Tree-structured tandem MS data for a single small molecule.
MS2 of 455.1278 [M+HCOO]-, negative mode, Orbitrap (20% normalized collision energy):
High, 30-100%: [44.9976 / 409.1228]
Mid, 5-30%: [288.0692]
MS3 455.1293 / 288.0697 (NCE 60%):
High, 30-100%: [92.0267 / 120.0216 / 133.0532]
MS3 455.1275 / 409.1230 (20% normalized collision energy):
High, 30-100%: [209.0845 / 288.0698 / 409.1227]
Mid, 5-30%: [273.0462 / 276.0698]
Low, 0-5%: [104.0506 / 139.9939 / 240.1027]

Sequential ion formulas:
C23H23N2O6S-, minus C8H9NO3 gives C15H14NO3S-
C23H23N2O6S-, minus CH2O2 gives C22H21N2O4S-
Suggest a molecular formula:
C22H22N2O4S
Proposed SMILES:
COc1ccccc1N(C)S(=O)(=O)c1ccc(C(=O)NCc2ccccc2)cc1
